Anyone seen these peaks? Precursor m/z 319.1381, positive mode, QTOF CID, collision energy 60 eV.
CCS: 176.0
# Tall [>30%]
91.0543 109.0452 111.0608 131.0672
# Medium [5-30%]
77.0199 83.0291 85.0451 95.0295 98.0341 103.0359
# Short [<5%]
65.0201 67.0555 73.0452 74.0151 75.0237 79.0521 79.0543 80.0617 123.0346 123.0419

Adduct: [M+H]+
Formula: C13H17F3N4O2
Smiles: O=C(C1CCC(C(F)(F)F)CC1)N1CCn2c(n[nH]c2=O)C1
